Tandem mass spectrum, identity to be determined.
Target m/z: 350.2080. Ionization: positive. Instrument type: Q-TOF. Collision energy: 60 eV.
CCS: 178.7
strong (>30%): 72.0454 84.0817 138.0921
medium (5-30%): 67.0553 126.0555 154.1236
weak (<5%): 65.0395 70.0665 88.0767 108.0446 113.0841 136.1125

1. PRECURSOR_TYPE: [M+H]+
2. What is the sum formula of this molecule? C18H27N3O4
3. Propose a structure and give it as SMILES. Cc1cc(O)cc(=O)n1CCC(=O)NC1CCCC1N1CCC(O)C1
